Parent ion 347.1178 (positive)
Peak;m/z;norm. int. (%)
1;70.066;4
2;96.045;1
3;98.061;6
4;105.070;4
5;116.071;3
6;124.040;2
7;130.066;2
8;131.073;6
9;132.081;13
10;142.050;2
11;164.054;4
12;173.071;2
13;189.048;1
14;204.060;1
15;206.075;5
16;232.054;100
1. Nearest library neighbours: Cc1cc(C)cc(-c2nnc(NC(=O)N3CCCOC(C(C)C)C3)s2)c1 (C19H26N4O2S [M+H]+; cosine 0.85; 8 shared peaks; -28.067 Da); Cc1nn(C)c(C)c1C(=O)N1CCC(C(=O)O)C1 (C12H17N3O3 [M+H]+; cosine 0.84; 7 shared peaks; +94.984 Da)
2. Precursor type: [M+H]+
3. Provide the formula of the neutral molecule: C16H18N4O3S
4. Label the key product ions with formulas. 232.054 C11H10N3OS+, 206.075 C10H12N3S+, 105.070 C8H9+, 98.061 C5H8NO+, 70.066 C4H8N+
5. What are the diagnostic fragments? 70.066 = pyrrolinium (proline/pyrrolidine immonium)
6. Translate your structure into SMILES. Cc1cc(C)cc(-c2nnc(NC(=O)N3CCC(C(=O)O)C3)s2)c1
7. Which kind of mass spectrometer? Bruker timsTOF Pro 2
8. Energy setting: 40 eV
9. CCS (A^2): 188.7
